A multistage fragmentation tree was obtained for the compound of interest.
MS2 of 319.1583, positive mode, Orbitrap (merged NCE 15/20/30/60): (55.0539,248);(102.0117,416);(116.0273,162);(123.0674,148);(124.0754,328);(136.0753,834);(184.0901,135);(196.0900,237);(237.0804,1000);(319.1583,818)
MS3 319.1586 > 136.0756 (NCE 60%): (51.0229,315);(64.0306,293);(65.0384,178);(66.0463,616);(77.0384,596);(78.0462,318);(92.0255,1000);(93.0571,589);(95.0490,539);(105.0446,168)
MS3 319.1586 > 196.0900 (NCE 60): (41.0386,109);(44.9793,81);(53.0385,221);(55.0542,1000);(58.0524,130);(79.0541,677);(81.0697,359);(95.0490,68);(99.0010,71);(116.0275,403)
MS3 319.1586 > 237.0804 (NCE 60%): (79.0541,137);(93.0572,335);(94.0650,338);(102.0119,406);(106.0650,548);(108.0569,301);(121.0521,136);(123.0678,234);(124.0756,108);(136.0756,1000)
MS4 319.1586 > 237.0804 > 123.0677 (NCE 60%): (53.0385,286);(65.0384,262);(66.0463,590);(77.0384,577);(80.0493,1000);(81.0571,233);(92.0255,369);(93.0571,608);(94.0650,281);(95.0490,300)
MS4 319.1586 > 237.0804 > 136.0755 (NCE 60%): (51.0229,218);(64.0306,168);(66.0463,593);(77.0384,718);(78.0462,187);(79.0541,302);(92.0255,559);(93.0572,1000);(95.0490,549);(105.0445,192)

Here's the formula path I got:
C16H23N4OS+ -(C8H13N3S)-> C8H10NO+
C16H23N4OS+ -(C7H9NO)-> C9H14N3S+
C16H23N4OS+ -(C6H10)-> C10H13N4OS+ -(C3H4N3S)-> C7H9NO+
C16H23N4OS+ -(C6H10)-> C10H13N4OS+ -(C2H3N3S)-> C8H10NO+
Adduct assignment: [M+H]+
Suggest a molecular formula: C16H22N4OS
Structure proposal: c1(CNc2cccc(OC)c2)n[nH]c(=S)n1C1CCCCC1
